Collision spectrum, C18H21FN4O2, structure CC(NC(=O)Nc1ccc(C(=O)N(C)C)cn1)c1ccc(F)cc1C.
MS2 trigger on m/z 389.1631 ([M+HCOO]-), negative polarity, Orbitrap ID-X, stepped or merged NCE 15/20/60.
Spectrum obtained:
44.998	12
137.071	3	C7H9N2O-
148.051	12	C7H6N3O-
149.059	4	C7H7N3O-
164.082	100	C8H10N3O-
343.157	66	C18H20FN4O2-
